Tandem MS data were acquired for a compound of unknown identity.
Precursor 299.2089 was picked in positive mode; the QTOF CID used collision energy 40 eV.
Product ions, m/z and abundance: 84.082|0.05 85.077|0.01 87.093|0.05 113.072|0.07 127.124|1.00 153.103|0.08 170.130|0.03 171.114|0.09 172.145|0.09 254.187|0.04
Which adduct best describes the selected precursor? [M+H]+. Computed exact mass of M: 298.2005. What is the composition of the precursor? C14H27N4O3+. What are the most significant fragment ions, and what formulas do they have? 254.187 C13H24N3O2+; 172.145 C8H18N3O+; 171.114 C8H15N2O2+; 153.103 C8H13N2O+; 127.124 C7H15N2+; 113.072 C5H9N2O+; 87.093 C4H11N2+; 84.082 C5H10N+. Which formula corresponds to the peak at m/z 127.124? C7H15N2+. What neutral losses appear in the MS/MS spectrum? CH3NO (formamide (or NH3 + CO)) to 254.187. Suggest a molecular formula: C14H26N4O3. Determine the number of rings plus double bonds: 4. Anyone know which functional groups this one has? amide, tertiary amine, urea, piperazine. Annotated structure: CC(C)(C(N)=O)N1CCN(C(=O)NCC2CCCO2)CC1.
